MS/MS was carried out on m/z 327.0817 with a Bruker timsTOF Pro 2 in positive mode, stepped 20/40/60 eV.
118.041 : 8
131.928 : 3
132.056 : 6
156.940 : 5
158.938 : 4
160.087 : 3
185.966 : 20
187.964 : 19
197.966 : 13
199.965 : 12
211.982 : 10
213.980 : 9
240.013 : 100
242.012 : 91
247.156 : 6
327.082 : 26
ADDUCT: [M+H]+
FORMULA: C13H19BrN4O
PRECURSOR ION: C13H20BrN4O+
FRAGMENTS: 247.156 C13H19N4O+; 240.013 C9H11BrN3+; 211.982 C7H7BrN3+; 197.966 C6H5BrN3+; 185.966 C5H5BrN3+; 156.940 C4H2BrN2+; 132.056 C7H6N3+; 118.041 C6H4N3+
SMILES: N1(c2ncncc2Br)CCCC1CN1CCOCC1
